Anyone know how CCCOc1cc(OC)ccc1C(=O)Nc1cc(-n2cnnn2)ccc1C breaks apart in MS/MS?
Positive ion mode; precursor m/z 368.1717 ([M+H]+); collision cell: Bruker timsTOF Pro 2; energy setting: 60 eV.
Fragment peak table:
(77.0396, 2), (80.0266, 3), (95.0501, 34), (106.0658, 7), (107.0739, 12), (108.0216, 13), (121.0651, 2), (123.0445, 8), (133.0646, 11), (137.0608, 5), (148.0868, 4), (151.0397, 100)
